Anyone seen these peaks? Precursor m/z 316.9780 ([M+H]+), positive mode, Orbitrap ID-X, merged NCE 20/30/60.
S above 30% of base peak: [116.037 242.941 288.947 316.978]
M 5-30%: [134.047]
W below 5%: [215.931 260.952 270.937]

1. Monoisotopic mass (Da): 315.9709
2. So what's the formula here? C10H9IN2O2
3. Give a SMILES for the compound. CCOC(=O)c1cccn2c(I)cnc12
